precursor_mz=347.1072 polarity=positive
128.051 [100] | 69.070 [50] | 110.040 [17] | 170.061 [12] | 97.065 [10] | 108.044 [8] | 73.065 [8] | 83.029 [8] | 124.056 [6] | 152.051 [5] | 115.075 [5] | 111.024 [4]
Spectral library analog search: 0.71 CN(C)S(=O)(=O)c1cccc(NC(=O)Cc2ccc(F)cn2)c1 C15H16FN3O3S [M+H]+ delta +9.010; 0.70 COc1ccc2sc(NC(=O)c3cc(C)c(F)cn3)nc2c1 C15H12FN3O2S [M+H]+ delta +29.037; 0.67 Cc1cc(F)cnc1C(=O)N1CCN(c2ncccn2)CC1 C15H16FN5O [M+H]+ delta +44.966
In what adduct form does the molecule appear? [M+H]+
Deduce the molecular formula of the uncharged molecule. C14H19FN2O5S
Looking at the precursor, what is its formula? C14H20FN2O5S+
Assigned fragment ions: 110.040 C6H5FN+, 97.065 C6H9O+, 69.070 C5H9+
Instrument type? Orbitrap ID-X
Energy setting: NCE 60
